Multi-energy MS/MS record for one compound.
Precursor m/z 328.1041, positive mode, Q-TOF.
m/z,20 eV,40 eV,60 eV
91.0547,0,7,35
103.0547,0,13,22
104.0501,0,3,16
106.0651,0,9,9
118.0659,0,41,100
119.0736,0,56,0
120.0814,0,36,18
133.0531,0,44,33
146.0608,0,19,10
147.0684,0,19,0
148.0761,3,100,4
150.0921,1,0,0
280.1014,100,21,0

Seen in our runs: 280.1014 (C14H18NO3S+) tops the low-energy scan, 118.0659 (C8H8N+) tops the high-energy scan.
{"adduct": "[M+H]+", "fragments": "280.1014 C14H18NO3S+; 148.0761 C9H10NO+; 147.0684 C9H9NO+; 146.0608 C9H8NO+; 133.0531 C8H7NO+; 120.0814 C8H10N+; 119.0736 C8H9N+; 118.0659 C8H8N+", "formula": "C15H21NO3S2", "smiles": "C(SC)c1cccc(NC(=O)CS(=O)(=O)C2CCCC2)c1"}
